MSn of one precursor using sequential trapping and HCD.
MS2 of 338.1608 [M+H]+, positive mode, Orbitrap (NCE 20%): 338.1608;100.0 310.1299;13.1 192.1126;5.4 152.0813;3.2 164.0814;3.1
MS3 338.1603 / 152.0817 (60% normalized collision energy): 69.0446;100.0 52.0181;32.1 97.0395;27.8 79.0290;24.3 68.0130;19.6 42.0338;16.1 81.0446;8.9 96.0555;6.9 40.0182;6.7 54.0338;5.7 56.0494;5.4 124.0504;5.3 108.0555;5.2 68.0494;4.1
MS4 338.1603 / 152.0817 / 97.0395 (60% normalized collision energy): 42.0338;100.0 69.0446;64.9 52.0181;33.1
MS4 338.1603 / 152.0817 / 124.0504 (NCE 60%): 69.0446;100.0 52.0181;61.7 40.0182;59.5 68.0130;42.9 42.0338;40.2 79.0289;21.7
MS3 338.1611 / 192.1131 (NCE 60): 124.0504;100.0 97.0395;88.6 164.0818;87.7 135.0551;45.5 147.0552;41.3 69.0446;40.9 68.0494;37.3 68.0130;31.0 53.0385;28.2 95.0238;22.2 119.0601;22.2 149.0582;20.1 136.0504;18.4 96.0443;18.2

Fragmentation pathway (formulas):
C18H20N5O2+, minus C11H10N2O gives C7H10N3O+, minus C3H5N gives C4H5N2O+
C18H20N5O2+, minus C11H10N2O gives C7H10N3O+, minus C2H4 gives C5H6N3O+
C18H20N5O2+, minus C8H6N2O gives C10H14N3O+
Formula	C18H19N5O2
Smiles	CCOc1nccnc1N1CCC(NC(=O)c2ccc(C#N)cc2)C1
Name	4-CYANO-N-[1-(3-ETHOXYPYRAZIN-2-YL)PYRROLIDIN-3-YL]BENZAMIDE
